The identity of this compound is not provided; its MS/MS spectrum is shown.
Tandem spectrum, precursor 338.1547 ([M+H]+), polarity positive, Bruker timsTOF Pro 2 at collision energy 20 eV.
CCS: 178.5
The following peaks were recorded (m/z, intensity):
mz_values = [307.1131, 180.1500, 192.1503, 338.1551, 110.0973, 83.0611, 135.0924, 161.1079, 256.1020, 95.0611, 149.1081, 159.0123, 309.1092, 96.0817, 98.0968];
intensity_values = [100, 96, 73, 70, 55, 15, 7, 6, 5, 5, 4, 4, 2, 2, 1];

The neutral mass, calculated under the [M+H]+ assumption, is 338.1547 - 1.0073 = 337.1474 Da.
Formula: C16H21ClFN5, +1.4 ppm, RDBE 8 (one of 46 candidates at 10 ppm).
Fragment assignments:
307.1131 C15H17ClFN4+, loss of methylamine (CH5N)
192.1503 C11H18N3+, loss of C5H4ClFN2
180.1500 C10H18N3+, loss of C6H4ClFN2
110.0973 C7H12N+, loss of C9H10ClFN4
83.0611 C4H7N2+, loss of C12H15ClFN3
Explained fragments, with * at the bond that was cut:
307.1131 *CCCC(CNc1ncc(Cl)cc1F)C(*)c1cncn1C
192.1503 *CC1CCCN(C)C1c1cncn1C
180.1500 *C1CCCN(C)C1c1cncn1C
110.0973 *CC1CCCN(C)C1*
Solution: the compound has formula C16H21ClFN5 and SMILES CN1CCCC(CNc2ncc(Cl)cc2F)C1c1cncn1C.
